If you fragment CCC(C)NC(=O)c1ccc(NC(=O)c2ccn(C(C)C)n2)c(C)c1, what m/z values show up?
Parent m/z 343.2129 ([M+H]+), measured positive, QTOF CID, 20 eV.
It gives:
DOMINANT (> 30 %) at m/z 137.071 [C7H9N2O+] / 343.214 [C19H27N4O2+].
INTERMEDIATE (5–30 %) at m/z 133.077 [C8H9N2+] / 134.060 [C8H8NO+] / 189.139 [C12H17N2+] / 244.144 [C14H18N3O+] / 270.124 [C15H16N3O2+].
MINOR (≤ 5 %) at m/z 95.024 [C4H3N2O+] / 287.150 [C15H19N4O2+].
